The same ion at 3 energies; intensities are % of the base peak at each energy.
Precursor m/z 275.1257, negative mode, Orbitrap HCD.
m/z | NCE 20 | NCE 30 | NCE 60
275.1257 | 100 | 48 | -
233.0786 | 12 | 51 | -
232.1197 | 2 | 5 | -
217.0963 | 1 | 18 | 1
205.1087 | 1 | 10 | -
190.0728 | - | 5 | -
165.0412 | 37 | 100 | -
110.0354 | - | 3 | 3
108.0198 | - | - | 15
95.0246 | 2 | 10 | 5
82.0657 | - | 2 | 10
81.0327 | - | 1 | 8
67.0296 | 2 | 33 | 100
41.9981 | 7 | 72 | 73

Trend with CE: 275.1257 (C12H15N6O2-) dominant early, 67.0296 (C3H3N2-) dominant late.
Anyone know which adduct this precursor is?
[M-H]-
What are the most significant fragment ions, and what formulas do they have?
233.0786 C9H9N6O2-, 217.0963 C10H11N5O-, 165.0412 C6H5N4O2-, 108.0198 C4H2N3O-, 95.0246 C4H3N2O-, 67.0296 C3H3N2-, 41.9981 CNO-
What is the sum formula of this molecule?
C12H16N6O2
Structural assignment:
CC(C)n1nccc1C(=O)Nc1cnn(CC(N)=O)c1
